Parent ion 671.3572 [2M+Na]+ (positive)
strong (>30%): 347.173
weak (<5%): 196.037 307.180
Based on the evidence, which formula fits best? C20H24N2O2
Precursor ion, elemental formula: C40H48N4NaO4+
Fragmentation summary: 347.173 C20H24N2NaO2+
Structure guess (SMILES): O=C(c1nccc2ccccc12)N1CCCC1C1CCCCC1O
Instrument: Bruker timsTOF Pro 2
Which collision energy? 60 eV
Collision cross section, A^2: 256.3
